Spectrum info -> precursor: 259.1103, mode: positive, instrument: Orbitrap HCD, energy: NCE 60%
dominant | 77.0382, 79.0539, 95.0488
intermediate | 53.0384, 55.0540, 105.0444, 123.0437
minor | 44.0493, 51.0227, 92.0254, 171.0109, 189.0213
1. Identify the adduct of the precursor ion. [M+H]+
2. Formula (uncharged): C11H18N2O3S
3. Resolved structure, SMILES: COc1ccccc1S(=O)(=O)NCCC(C)N
